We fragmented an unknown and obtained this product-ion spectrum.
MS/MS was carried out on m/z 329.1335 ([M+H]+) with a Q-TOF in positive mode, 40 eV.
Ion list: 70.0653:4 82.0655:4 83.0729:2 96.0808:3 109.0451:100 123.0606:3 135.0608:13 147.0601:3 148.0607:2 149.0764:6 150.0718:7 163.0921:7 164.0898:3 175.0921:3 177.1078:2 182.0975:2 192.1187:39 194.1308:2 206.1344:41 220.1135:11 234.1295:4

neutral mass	328.1257
precursor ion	C15H22FN2O3S+
fragments	220.1135 C13H15FNO+, 206.1344 C13H17FN+, 192.1187 C12H15FN+, 135.0608 C9H8F+, 109.0451 C7H6F+
diagnostic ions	109.0451 = fluorobenzyl
formula	C15H21FN2O3S
rdbe	6
groups	amide, sulfonamide, benzene ring, piperidine, aryl fluoride
smiles	CNS(=O)(=O)CC(=O)N1CCC(Cc2ccc(F)cc2)CC1
